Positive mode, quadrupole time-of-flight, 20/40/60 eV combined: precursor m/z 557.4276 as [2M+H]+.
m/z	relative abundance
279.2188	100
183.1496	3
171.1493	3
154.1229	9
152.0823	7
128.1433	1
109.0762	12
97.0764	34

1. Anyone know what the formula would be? C15H26N4O
2. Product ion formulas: 279.2188 C15H27N4O+; 109.0762 C6H9N2+; 97.0764 C5H9N2+
3. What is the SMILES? Cc1n[nH]c(C)c1CNC(=O)N1CCC(C)CC(C)C1
